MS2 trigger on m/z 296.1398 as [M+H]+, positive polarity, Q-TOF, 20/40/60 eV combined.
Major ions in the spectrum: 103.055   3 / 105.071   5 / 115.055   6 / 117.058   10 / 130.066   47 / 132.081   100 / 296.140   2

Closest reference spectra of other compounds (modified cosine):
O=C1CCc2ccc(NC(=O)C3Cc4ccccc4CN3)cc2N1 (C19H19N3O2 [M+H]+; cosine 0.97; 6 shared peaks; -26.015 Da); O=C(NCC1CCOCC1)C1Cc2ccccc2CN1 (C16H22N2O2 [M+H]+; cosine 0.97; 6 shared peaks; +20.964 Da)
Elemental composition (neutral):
C17H17N3O2
Give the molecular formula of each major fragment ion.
132.081 C9H10N+, 130.066 C9H8N+, 117.058 C8H7N+, 115.055 C9H7+, 105.071 C8H9+
Give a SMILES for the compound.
NC(=O)c1ccc(NC(=O)C2Cc3ccccc3CN2)cc1
Name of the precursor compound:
N-(4-carbamoylphenyl)-1,2,3,4-tetrahydroisoquinoline-3-carboxamide
